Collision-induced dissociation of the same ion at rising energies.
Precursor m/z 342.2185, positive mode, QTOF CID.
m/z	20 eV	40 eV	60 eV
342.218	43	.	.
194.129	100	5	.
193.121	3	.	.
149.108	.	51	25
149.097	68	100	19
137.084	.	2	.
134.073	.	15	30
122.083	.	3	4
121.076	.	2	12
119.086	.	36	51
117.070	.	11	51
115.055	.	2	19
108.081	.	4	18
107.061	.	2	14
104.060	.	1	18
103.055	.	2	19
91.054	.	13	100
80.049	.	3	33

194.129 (C10H16N3O+) rules the low-energy spectrum, and 91.054 (C7H7+) rules the high-energy one.
1. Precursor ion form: [M+H]+
2. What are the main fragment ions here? 194.129 C10H16N3O+, 149.108 C9H13N2+, 149.097 C10H13O+, 134.073 C7H8N3+, 121.076 C7H9N2+, 119.086 C9H11+, 117.070 C9H9+, 115.055 C9H7+
3. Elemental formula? C20H27N3O2
4. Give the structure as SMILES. CCC(c1ccncc1)N(C)C(=O)NC(C)c1cc(C)ccc1OC
